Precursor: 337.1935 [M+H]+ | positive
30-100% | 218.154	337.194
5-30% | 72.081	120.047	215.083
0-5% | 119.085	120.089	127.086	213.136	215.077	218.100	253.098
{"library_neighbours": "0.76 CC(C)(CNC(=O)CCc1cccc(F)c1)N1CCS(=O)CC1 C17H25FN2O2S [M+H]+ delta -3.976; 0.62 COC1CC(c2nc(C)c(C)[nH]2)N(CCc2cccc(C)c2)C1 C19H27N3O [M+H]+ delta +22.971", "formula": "C18H28N2O2S", "fragments": "218.154 C14H20NO+, 215.083 C9H15N2O2S+, 120.047 C4H10NOS+, 119.085 C9H11+, 72.081 C4H10N+", "smiles": "N(CC(C)(C)N1CCS(=O)CC1)C(=O)Cc1cc(C)ccc1C", "instrument": "Bruker timsTOF Pro 2", "collision_energy": "20 eV", "ccs": "179.3"}
